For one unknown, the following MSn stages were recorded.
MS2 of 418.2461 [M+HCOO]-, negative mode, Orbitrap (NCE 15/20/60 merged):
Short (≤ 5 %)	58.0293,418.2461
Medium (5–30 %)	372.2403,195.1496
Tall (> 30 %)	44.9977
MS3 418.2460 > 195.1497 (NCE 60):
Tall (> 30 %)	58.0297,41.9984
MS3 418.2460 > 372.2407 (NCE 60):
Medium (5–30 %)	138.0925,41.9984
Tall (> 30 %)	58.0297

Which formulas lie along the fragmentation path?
C21H32N5O4- -(C10H13N3O3)-> C11H19N2O-
C21H32N5O4- -(CH2O2)-> C20H30N5O2-
Q: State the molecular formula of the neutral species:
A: C20H31N5O2
Q: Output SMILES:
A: CC(=O)N1CCN(C(=O)NCc2cnc3n2CCCC3)CC12CCCCC2
